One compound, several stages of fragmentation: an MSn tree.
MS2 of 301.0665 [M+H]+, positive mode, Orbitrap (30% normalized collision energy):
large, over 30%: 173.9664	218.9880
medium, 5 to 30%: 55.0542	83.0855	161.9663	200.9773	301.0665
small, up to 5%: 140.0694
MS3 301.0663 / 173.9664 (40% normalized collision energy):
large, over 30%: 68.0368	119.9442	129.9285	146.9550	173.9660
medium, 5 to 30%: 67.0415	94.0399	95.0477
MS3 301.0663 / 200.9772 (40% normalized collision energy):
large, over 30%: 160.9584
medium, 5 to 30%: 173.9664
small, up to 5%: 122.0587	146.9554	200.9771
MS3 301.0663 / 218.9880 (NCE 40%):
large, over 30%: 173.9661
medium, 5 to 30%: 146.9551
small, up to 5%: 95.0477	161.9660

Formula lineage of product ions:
C11H18BrN4O+, minus C7H13NO gives C4H5BrN3+
C11H18BrN4O+, minus C6H12O gives C5H6BrN4+
C11H18BrN4O+, minus C6H10 gives C5H8BrN4O+
{"formula": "C11H17BrN4O", "smiles": "Nc1nn(CC(=O)NC2CCCCC2)cc1Br"}
